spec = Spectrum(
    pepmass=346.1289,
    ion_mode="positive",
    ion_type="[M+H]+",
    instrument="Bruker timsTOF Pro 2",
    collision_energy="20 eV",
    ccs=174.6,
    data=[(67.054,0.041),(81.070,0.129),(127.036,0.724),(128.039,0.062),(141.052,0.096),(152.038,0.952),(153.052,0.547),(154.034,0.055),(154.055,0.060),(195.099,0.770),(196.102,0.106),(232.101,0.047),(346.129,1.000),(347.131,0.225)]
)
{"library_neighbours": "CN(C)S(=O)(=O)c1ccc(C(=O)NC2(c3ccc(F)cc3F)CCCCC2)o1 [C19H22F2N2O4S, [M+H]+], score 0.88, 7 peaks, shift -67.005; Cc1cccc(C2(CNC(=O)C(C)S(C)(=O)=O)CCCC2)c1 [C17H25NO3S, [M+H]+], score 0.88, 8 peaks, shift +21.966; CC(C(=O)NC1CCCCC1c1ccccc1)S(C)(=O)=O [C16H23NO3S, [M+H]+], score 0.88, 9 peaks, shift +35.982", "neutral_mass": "345.1210", "formula": "C16H21F2NO3S", "precursor_ion": "C16H22F2NO3S+", "fragments": "195.099 C12H13F2+, 153.052 C9H7F2+, 152.038 C4H10NO3S+, 127.036 C7H5F2+, 81.070 C6H9+", "smiles": "O=C(CS(=O)(=O)CC)NCC1(c2c(F)cccc2F)CCCC1", "name": "N-{[1-(2,6-difluorophenyl)cyclopentyl]methyl}-2-(ethanesulfonyl)acetamide"}
